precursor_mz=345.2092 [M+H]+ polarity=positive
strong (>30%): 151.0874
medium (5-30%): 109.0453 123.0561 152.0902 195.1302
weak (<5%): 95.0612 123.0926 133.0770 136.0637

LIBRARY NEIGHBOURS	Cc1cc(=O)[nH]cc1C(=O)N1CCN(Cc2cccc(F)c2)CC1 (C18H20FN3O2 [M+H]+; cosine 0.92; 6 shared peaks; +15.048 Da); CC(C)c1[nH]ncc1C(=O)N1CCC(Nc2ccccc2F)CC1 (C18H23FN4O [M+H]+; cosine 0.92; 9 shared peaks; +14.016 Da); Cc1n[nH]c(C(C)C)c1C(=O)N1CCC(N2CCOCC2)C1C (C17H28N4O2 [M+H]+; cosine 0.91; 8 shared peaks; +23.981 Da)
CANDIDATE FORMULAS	C21H29ClN2 (0.0 ppm), C19H25FN4O (+2.0 ppm), C13H30ClFN4O3 (+8.4 ppm); 33 CHNOPSFCl formulas within 10 ppm
FORMULA	C19H25FN4O
PRECURSOR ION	C19H26FN4O+
NAME	1-[(3-fluorophenyl)methyl]-4-[3-methyl-5-(propan-2-yl)-1H-pyrazole-4-carbonyl]piperazine
SMILES	Cc1n[nH]c(C(C)C)c1C(=O)N1CCN(Cc2cccc(F)c2)CC1
INSTRUMENT	Bruker timsTOF Pro 2
COLLISION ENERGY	40 eV
CCS	188.8
